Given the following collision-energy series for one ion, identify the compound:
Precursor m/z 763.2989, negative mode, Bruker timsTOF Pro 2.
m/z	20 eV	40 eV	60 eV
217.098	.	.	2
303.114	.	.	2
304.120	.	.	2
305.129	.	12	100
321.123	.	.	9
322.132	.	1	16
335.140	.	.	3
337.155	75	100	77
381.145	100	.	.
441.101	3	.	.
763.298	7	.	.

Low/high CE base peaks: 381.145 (C21H21N2O5-) / 305.129 (C19H17N2O2-).
How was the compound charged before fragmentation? [2M-H]-. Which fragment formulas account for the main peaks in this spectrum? 381.145 C21H21N2O5-; 337.155 C20H21N2O3-; 305.129 C19H17N2O2-. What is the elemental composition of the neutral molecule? C21H22N2O5. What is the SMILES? COc1ccc(C(=O)N2CCCC2)cc1NC(=O)c1cccc(CC(=O)O)c1.
